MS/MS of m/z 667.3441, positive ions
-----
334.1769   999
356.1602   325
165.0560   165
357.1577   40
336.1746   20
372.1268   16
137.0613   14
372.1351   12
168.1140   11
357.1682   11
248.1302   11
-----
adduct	[2M+H]+
formula	C17H23N3O4
fragments	334.1769 C17H24N3O4+; 165.0560 C9H9O3+
smiles	COc1cc(OC)cc(C(=O)N2CCCC(N3CCNC3=O)C2)c1
instrument	Bruker timsTOF Pro 2
collision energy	stepped 20/40/60 eV
ccs	260.9
